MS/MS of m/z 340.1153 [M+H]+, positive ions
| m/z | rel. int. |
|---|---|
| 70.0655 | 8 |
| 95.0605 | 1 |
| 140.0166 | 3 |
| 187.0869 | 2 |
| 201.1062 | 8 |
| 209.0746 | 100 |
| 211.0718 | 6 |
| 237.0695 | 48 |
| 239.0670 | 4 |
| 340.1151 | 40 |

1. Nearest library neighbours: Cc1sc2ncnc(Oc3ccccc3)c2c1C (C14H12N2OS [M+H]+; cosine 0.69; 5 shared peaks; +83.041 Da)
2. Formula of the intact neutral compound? C15H21N3O2S2
3. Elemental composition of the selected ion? C15H22N3O2S2+
4. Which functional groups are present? amide, thioether, pyrrolidine, thiazole
5. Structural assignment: Cc1nc(CC(=O)N2CCCC2C(=O)N2CCSCC2)cs1
6. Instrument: Bruker timsTOF Pro 2
7. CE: 20 eV
8. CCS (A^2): 174.9
